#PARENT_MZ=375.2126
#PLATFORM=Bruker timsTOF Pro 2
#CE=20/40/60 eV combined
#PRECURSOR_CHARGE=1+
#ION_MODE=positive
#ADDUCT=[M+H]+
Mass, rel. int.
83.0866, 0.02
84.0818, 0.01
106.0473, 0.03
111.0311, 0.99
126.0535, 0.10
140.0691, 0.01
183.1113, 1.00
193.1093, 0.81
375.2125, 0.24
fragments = 193.1093 C9H13N4O+; 183.1113 C7H14F3N2+; 126.0535 C4H7F3N+; 111.0311 C3H3N4O+; 106.0473 C4H6F2N+
formula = C16H25F3N6O
groups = tertiary amine; urea; piperazine; trifluoromethyl
smiles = CC1CN(C(=O)Nc2ncn(C3CCCCC3)n2)CCN1CC(F)(F)F
name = N-(1-cyclohexyl-1H-1,2,4-triazol-3-yl)-3-methyl-4-(2,2,2-trifluoroethyl)piperazine-1-carboxamide
